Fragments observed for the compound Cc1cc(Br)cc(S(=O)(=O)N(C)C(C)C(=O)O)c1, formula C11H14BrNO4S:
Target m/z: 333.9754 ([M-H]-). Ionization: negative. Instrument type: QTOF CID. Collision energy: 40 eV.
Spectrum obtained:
big peaks, above 30% of base peak: 78.9191 232.9277
mid-size peaks, 5-30%: 168.9665 261.9545
CCS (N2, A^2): 164.1
